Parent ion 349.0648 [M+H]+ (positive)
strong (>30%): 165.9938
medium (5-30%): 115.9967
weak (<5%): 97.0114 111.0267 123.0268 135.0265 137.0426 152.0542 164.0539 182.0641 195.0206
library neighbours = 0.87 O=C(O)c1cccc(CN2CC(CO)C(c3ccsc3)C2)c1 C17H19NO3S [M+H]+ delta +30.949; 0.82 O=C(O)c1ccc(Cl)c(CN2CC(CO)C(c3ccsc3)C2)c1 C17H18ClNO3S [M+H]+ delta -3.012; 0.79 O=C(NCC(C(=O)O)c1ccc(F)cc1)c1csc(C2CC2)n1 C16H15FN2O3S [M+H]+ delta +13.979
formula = C14H15F3N2OS2
precursor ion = C14H16F3N2OS2+
smiles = C1(CO)CN(Cc2cnc(C(F)(F)F)s2)CC1c1ccsc1
instrument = Bruker timsTOF Pro 2
collision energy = 40 eV
ccs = 177.7
